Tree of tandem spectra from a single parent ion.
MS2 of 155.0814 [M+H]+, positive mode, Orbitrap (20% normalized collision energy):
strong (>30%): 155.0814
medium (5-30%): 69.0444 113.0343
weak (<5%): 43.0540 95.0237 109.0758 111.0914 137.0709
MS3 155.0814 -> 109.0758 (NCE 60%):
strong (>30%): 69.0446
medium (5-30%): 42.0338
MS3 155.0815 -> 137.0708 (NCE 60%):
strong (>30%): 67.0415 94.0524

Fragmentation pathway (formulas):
C7H11N2O2+ -(CH2O2)-> C6H9N2+
C7H11N2O2+ -(H2O)-> C7H9N2O+
Formula	C7H10N2O2
Smiles	CC(C)c1[nH]ncc1C(=O)O
